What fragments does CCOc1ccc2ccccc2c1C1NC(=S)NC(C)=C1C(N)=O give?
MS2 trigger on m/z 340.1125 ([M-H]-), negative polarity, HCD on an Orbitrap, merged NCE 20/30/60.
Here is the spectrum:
big peaks | 57.975	168.023
mid-size peaks | 41.998	125.017
